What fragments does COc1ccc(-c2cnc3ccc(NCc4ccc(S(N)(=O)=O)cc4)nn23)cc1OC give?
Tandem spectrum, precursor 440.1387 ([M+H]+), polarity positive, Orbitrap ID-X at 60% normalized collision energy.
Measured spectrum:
91.0541 19
106.0650 45
134.0599 14
198.0900 12
212.0820 44
214.0739 22
226.0853 34
227.0926 12
240.0771 100
241.0847 13
254.0805 13
255.0880 26
256.1083 11
269.1039 19
270.1112 22
288.1376 15
315.1241 42
316.1321 12
343.1193 19
424.1079 37
